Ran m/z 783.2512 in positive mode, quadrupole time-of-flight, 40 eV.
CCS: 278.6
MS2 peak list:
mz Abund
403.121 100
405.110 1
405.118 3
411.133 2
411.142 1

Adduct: [2M+Na]+
Neutral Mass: 380.1307
Formula: C20H20N4O2S
Precursor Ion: C40H40N8NaO4S2+
